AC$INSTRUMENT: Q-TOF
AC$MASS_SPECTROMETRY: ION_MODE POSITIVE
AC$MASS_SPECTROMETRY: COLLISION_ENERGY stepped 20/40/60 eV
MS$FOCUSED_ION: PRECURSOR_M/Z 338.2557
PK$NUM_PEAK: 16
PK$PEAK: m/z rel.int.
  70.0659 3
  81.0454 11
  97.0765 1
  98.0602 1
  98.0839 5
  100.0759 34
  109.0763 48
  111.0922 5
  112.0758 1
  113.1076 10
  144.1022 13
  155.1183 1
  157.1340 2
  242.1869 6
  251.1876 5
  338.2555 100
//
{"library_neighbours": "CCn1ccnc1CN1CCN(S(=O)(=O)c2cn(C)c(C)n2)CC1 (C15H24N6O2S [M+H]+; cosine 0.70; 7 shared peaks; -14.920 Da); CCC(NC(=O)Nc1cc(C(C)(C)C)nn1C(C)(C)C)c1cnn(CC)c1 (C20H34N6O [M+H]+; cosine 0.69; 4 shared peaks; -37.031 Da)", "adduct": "[M+H]+", "candidate_formulas": "C17H31N5O2 (+1.9 ppm), C15H36N3O3P (-3.0 ppm), C14H35N5O2S (-8.1 ppm), C12H29F2N9 (-8.8 ppm); 10 CHNOPSFCl formulas within 10 ppm", "formula": "C17H31N5O2", "rdbe": "5", "groups": "alcohol; tertiary amine; piperazine; morpholine; imidazole", "name": "1-{4-[(1-ethyl-1H-imidazol-2-yl)methyl]piperazin-1-yl}-3-(morpholin-4-yl)propan-2-ol", "smiles": "CCn1ccnc1CN1CCN(CC(O)CN2CCOCC2)CC1"}
